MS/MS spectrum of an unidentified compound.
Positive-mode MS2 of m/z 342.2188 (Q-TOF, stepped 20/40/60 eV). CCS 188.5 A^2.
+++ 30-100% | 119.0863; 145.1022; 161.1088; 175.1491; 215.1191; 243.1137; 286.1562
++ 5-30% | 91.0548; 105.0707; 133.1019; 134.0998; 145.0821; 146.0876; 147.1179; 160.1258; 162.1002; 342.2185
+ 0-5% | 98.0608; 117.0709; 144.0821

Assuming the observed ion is [M+H]+, M is 342.2188 - 1.0073 = 341.2115 Da.
28 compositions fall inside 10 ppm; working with C20H27N3O2 (+3.5 ppm; RDBE 9).
Going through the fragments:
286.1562 C16H20N3O2+, loss of butene (C4H8)
243.1137 C14H15N2O2+, loss of C6H13N
215.1191 C13H15N2O+, loss of C7H13NO
175.1491 C13H19+, loss of C7H9N3O2
161.1088 C10H13N2+, loss of C10H15NO2
145.1022 C11H13+, loss of C9H15N3O2
119.0863 C9H11+, loss of C11H17N3O2
Observed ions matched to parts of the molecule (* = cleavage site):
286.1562 *c1cc(C)c(Cc2noc(C3CC(=O)N(C)C3)n2)c(C)c1
175.1491 *Cc1c(C)cc(C(C)(C)C)cc1C
119.0863 *Cc1c(C)cc(*)cc1C
Hence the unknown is Cc1cc(C(C)(C)C)cc(C)c1Cc1noc(C2CC(=O)N(C)C2)n1, corresponding to C20H27N3O2.
